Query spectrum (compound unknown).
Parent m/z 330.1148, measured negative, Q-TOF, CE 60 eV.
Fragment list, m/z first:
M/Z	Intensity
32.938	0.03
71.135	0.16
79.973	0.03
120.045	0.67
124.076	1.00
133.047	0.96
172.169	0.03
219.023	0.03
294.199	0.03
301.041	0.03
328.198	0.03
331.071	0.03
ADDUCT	[M-H]-
FORMULA	C18H18FNO4
SMILES	c1(C)oc(CN(C)C(=O)C2CC2c2ccc(F)cc2)cc1C(=O)O
